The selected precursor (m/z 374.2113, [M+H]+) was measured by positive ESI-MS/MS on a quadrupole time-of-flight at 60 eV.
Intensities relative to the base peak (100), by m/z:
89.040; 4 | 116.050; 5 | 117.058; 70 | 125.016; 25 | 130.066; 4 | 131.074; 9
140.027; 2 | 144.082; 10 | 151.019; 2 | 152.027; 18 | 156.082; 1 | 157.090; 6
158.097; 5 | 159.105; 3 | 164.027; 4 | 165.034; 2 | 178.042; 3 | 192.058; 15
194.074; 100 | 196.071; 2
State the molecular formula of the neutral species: C20H28ClN5
SMILES: CC(C)c1nc2n(n1)CC(NCc1c(Cl)cccc1N1CCCC1)CC2
